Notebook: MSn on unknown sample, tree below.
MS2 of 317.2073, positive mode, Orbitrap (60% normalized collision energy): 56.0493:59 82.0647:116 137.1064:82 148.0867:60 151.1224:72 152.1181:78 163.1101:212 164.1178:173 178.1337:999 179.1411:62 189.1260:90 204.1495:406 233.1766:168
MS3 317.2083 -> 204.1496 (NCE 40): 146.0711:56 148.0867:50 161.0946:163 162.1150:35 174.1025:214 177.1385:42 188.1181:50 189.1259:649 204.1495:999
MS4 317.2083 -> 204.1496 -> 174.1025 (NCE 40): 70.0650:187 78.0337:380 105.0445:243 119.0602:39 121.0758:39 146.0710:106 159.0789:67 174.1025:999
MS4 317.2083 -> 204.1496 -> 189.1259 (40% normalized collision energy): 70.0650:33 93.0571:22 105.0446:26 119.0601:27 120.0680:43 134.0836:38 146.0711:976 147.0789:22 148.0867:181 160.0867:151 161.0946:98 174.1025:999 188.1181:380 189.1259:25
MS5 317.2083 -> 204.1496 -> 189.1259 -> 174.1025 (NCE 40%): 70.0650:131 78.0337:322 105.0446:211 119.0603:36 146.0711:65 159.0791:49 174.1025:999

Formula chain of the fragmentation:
C16H25N6O+ -(C4H7N3O)-> C12H18N3+ -(C2H6)-> C10H12N3+
C16H25N6O+ -(C4H7N3O)-> C12H18N3+ -(CH3)-> C11H15N3+ -(CH3)-> C10H12N3+
Adduct	[M+H]+
Formula	C16H24N6O
Smiles	C(c1nc(C)no1)N1CCN(c2cc(C(C)(C)C)ncn2)CC1
